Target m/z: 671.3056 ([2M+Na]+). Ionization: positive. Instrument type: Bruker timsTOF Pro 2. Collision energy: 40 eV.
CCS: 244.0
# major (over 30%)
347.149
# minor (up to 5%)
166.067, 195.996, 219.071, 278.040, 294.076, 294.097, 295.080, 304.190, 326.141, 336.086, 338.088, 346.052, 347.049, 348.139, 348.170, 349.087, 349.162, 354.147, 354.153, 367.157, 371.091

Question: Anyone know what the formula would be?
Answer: C18H20N4O2
